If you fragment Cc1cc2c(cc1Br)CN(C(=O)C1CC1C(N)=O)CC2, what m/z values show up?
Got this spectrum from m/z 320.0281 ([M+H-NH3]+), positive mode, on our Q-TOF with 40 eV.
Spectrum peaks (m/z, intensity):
moderate (5-30%): 115.055	129.071	145.089	173.084	196.112	241.109
intense (>30%): 130.078
Collision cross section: 166.3
